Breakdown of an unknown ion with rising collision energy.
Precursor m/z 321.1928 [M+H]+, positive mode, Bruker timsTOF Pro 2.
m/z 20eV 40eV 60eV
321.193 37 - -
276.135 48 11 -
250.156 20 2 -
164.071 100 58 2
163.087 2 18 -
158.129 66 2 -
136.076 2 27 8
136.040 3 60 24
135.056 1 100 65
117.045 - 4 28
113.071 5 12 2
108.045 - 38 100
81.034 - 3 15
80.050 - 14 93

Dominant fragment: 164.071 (C9H10NO2+) at low energy, 108.045 (C6H6NO+) at high energy.
FRAGMENTS	276.135 C14H18N3O3+; 250.156 C13H20N3O2+; 164.071 C9H10NO2+; 163.087 C9H11N2O+; 158.129 C7H16N3O+; 136.076 C8H10NO+; 136.040 C7H6NO2+; 135.056 C7H7N2O+
FORMULA	C16H24N4O3
SMILES	CCNC(=O)N1CCC(NC(=O)Cc2cccc(OCC)n2)C1
